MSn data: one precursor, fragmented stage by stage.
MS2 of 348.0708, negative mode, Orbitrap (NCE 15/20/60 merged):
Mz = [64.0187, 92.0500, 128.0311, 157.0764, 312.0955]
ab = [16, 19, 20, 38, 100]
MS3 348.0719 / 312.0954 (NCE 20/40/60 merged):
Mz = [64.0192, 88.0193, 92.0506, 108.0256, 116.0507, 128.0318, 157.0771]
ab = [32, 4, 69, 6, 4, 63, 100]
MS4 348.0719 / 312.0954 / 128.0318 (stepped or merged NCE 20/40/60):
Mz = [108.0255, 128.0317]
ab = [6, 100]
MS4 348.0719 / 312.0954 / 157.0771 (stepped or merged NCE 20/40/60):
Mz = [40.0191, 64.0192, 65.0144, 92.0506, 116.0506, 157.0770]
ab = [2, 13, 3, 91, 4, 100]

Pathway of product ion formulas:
C17H13ClF2N3O-, minus ClH gives C17H12F2N3O-, minus C11H8N2O gives C6H4F2N-
C17H13ClF2N3O-, minus ClH gives C17H12F2N3O-, minus C7H3F2NO gives C10H9N2-
adduct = [M+Cl]-
formula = C17H13F2N3O
smiles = Cc1c(C(=O)Nc2cc(F)cc(F)c2)cnn1-c1ccccc1
